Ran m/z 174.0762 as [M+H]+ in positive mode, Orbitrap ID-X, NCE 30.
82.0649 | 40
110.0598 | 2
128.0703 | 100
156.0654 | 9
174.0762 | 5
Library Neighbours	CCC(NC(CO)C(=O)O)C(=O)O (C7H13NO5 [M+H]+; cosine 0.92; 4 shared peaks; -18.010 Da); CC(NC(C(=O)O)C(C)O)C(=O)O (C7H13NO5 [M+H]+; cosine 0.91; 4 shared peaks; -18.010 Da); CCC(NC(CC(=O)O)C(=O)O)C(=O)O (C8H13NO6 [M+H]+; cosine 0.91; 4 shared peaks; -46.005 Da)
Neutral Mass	173.0688
Candidate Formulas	C7H11NO4 (+0.7 ppm)
Formula	C7H11NO4
Neutral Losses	H2O (water) to 156.0654, CH2O2 (formic acid (or H2O + CO)) to 128.0703
Smiles	NC1(C(=O)O)CCC(C(=O)O)C1
Name	trans-ACPD
